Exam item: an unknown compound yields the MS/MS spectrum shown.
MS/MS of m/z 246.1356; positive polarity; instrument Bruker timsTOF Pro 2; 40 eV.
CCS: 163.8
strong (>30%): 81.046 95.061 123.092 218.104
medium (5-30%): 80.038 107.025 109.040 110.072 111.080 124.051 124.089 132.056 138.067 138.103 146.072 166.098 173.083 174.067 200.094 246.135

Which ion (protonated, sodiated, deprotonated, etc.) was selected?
[M+H]+
Formula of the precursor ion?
C12H16N5O+
Can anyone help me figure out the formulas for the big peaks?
218.104 C10H12N5O+; 138.067 C6H8N3O+; 123.092 C7H11N2+; 95.061 C5H7N2+; 81.046 C4H5N2+
Assignment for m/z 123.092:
C7H11N2+
MolecularFormula:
C12H15N5O
Predicted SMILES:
CCn1nc(C)c(NC(=O)c2ccnnc2)c1C
